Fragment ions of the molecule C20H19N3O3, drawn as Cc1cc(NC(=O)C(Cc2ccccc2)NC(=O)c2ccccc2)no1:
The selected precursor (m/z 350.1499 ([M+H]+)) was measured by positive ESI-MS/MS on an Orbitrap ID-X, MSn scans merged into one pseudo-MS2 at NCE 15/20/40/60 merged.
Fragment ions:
| m/z | rel. int. | Ion |
| --- | --- | --- |
| 51.0229 | 26 |  |
| 53.0385 | 3 |  |
| 77.0385 | 39 | C6H5+ |
| 95.0490 | 20 |  |
| 99.0550 | 7 | C4H7N2O+ |
| 105.0333 | 100 | C7H5O+ |
| 224.1065 | 78 | C15H14NO+ |
| 252.1014 | 30 | C16H14NO2+ |
